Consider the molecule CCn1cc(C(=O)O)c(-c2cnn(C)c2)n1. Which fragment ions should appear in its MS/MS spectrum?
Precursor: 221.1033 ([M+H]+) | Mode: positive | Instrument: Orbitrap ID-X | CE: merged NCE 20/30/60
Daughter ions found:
{221.1033, 77.0} = C10H13N4O2+
{203.0927, 100.0} = C10H11N4O+
{175.0615, 24.2} = C8H7N4O+
{160.0382, 4.1}
{148.0505, 21.8}
{134.0348, 9.8}
{132.0556, 3.4} = C7H6N3+
{120.0556, 16.3}
{119.0603, 3.6}
{108.0555, 2.6}
{107.0239, 2.6} = C5H3N2O+
{42.0338, 3.2}
